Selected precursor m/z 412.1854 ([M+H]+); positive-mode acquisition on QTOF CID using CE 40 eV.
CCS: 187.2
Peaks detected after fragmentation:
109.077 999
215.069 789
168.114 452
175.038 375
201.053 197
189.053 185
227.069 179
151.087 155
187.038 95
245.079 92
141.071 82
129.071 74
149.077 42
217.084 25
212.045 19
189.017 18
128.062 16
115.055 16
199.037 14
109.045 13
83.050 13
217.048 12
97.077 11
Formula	C20H24F3N3O3
Rdbe	9
Smiles	c1nn(C)c(C)c1CCC(=O)NC1(c2cccc(OC(F)(F)F)c2)CCOCC1
